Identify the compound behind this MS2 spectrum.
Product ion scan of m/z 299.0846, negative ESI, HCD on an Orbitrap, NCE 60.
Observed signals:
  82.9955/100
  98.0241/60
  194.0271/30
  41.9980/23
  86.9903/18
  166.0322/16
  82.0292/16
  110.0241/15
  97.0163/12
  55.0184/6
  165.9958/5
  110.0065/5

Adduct [M-H]- -> M = 299.0846 + 1.0073 = 300.0919 Da
5 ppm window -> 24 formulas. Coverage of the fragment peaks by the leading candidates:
C8H20N4O4S2 -2.4 ppm, 77%
C10H21ClN2O4S +2.7 ppm, 77%
C9H21N2O5PS +3.3 ppm, 83%
C16H16N2O2S -4.6 ppm, 100%
C7H18FN6O2PS -4.9 ppm, 98%
Tie-break: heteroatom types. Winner C16H16N2O2S (-4.6 ppm, RDBE 10); runner-up C7H18FN6O2PS needs more element kinds.
Major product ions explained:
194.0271 C9H8NO2S-, loss of C7H7N
166.0322 C8H8NOS-, loss of C8H7NO
98.0241 C4H4NO2-, loss of C12H11NS
82.9955 C4H3S-, loss of C12H12N2O2
41.9980 CNO-, loss of C15H15NOS; cyanate
Candidate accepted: O=C(NCc1cccs1)C1CC(=O)N(c2ccccc2)C1, C16H16N2O2S.
